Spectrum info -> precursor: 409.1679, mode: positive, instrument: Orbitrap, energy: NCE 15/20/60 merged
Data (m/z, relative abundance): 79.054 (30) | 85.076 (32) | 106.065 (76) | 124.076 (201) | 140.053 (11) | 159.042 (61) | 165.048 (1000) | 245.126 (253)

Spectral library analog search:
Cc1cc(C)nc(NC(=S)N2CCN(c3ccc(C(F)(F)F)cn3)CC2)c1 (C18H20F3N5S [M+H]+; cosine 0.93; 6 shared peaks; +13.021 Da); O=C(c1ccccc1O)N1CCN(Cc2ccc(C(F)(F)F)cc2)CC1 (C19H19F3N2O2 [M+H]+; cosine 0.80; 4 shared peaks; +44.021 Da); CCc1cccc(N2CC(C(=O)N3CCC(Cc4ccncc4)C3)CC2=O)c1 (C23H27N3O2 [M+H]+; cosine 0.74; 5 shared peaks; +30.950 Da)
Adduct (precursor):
[M+H]+
Formula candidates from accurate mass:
C20H23F3N4S (+2.6 ppm), C14H31ClFN2O6P (+3.4 ppm), C13H26FN8O2PS (-3.6 ppm), C22H21F5N2 (-4.6 ppm); 78 CHNOPSFCl formulas within 5 ppm
Deduce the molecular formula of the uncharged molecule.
C20H23F3N4S
Peak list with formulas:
245.126 C12H16F3N2+; 165.048 C8H9N2S+; 106.065 C7H8N+
Calculate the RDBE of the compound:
10
Structure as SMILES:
Cc1cc(C)nc(NC(=S)N2CCN(Cc3ccc(C(F)(F)F)cc3)CC2)c1
